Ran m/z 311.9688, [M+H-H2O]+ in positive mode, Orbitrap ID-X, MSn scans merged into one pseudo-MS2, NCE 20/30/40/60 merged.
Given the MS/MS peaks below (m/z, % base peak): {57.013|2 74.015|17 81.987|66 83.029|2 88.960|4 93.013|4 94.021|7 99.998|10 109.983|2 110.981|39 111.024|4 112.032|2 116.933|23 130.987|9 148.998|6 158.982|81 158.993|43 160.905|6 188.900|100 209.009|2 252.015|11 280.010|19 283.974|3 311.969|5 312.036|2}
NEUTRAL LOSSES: CO (carbon monoxide) to 283.974
FORMULA: C12H12BrNO3S
SMILES: CC(O)(CNC(=O)c1cc(Br)cs1)c1ccco1
